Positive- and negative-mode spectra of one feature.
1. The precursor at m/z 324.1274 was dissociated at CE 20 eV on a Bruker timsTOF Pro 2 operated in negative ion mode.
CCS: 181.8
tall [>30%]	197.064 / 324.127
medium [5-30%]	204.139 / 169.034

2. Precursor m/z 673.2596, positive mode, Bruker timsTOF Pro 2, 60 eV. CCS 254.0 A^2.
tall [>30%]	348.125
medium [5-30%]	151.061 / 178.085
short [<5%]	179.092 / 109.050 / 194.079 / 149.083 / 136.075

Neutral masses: 325.1347 from 324.1274 as [M-H]-, 325.1352 from 673.2596 as [2M+Na]+.
1. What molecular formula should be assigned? C16H23NO4S
2. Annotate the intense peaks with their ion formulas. from the [M-H]- precursor, 197.064 C10H13O2S-, 169.034 C8H9O2S-
3. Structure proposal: Cc1ccc(S(=O)(=O)C(C)C(=O)NCC2CCCO2)cc1C
4. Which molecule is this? 2-(3,4-dimethylbenzenesulfonyl)-N-[(oxolan-2-yl)methyl]propanamide
